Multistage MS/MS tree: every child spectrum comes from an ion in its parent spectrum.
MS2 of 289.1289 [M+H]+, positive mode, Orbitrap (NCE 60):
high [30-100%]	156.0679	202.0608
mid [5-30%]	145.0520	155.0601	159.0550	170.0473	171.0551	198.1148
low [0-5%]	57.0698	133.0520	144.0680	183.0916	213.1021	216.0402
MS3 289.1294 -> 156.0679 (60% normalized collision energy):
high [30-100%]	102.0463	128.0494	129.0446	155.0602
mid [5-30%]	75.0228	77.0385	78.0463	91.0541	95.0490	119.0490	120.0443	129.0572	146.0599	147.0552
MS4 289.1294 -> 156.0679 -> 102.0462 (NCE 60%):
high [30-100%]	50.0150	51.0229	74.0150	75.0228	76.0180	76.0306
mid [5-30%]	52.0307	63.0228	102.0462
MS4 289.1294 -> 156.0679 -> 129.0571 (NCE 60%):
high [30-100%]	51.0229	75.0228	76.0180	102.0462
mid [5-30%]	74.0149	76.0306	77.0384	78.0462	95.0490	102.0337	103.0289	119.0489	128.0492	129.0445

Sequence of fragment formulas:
C14H17N4O3+ -(C4H9N2O3)-> C10H8N2+ -(C2H2N2)-> C8H6+
C14H17N4O3+ -(C4H9N2O3)-> C10H8N2+ -(CHN)-> C9H7N+
Formula	C14H16N4O3
Smiles	CC(C)(CNc1ccnc2c([N+](=O)[O-])cccc12)C(N)=O
